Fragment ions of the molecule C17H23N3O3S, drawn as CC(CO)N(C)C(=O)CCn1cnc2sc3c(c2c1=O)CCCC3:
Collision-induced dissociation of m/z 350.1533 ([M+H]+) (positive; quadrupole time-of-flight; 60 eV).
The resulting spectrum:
72.081 | 19 C4H10N+ / 86.060 | 11 C4H8NO+ /
90.092 | 20 C4H12NO+ / 126.092 | 10 C7H12NO+ /
165.012 | 8 C7H5N2OS+ / 179.028 | 7 C8H7N2OS+ /
180.048 | 6 / 189.048 | 15 C10H9N2S+ /
205.044 | 7 C10H9N2OS+ / 207.059 | 100 C10H11N2OS+ /
209.056 | 6
Collision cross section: 185.6
